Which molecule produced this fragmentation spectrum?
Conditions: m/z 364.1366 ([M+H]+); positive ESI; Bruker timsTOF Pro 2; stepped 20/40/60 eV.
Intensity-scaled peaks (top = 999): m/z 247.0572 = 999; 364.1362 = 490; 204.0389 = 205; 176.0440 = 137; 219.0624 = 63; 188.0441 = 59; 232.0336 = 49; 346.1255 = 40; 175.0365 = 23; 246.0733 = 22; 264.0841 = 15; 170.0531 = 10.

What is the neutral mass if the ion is [M+H]+? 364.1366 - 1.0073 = 363.1293 Da.
Formula: C19H19F2NO4, +3.1 ppm, RDBE 10 (one of 93 candidates at 10 ppm).
Fragment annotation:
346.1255 C19H18F2NO3+, loss of water (H2O)
247.0572 C14H9F2O2+, loss of C5H11NO2
232.0336 C13H6F2O2+, loss of C6H14NO2
219.0624 C13H9F2O+, loss of C6H11NO3
204.0389 C12H6F2O+, loss of C7H14NO3
188.0441 C12H6F2+, loss of C7H14NO4
176.0440 C11H6F2+, loss of C8H14NO4
Structural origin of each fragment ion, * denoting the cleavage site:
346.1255 *CC1(NC(=O)c2ccc(-c3ccc(OC)cc3F)cc2F)CCOC1
247.0572 *C(=O)c1ccc(-c2ccc(OC)cc2F)cc1F
232.0336 *Oc1ccc(-c2ccc(C(*)=O)c(F)c2)c(F)c1
219.0624 *c1ccc(-c2ccc(OC)cc2F)cc1F
Result: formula C19H19F2NO4, SMILES COc1ccc(-c2ccc(C(=O)NC3(CO)CCOC3)c(F)c2)c(F)c1
